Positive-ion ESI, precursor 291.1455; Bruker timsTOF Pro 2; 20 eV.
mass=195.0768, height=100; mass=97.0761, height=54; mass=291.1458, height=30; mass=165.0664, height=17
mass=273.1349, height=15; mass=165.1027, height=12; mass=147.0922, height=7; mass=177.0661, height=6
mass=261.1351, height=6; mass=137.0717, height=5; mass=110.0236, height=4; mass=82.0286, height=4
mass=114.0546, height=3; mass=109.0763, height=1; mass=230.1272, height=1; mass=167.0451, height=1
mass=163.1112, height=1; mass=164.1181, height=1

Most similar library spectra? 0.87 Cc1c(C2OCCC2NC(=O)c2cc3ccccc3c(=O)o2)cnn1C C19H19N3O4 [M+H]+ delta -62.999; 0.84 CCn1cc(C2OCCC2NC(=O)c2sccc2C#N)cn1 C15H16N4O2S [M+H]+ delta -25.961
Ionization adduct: [M+H]+
Which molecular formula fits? C14H18N4O3
Key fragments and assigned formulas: 195.0768 C9H11N2O3+; 165.0664 C8H9N2O2+; 97.0761 C5H9N2+
What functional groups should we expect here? amide, pyrazole
Connectivity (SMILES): N(C(=O)c1cc(C)no1)C1CCOC1c1cnn(C)c1C
